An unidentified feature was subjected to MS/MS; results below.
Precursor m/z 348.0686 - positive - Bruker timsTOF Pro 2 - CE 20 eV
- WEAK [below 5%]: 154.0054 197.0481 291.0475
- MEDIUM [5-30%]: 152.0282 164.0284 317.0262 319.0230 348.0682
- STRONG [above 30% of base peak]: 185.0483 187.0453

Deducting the [M+H]+ adduct from the precursor gives 348.0686 - 1.0073 = 347.0613 Da.
Accurate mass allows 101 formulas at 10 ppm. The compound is C15H14ClN5OS (+1.6 ppm, 11 rings plus double bonds).
Product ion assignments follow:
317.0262 C14H10ClN4OS+, loss of methylamine (CH5N)
291.0475 C13H12ClN4S+, loss of C2H3NO
185.0483 C8H10ClN2O+, loss of C7H5N3S
164.0284 C7H6N3S+, loss of C8H9ClN2O
152.0282 C6H6N3S+, loss of C9H9ClN2O
Substructure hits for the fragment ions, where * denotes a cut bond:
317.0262 *C(=O)c1ccc(NCc2nc(-c3cccs3)n[nH]2)cc1Cl
291.0475 *c1ccc(NCc2nc(-c3cccs3)n[nH]2)cc1Cl
185.0483 *Nc1ccc(C(=O)NC)c(Cl)c1
164.0284 *Cc1nc(-c2cccs2)n[nH]1
Result: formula C15H14ClN5OS, SMILES CNC(=O)c1ccc(NCc2nc(-c3cccs3)n[nH]2)cc1Cl
